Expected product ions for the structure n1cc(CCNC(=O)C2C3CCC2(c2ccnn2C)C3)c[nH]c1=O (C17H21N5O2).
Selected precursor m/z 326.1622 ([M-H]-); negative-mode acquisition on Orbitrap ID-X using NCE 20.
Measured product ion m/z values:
```
1) (326.1617, 1.00) (C17H20N5O2-)
2) (164.0459, 0.11) (C7H6N3O2-)
3) (41.9981, 0.07) (CNO-)
4) (161.1078, 0.06) (C10H13N2-)
```
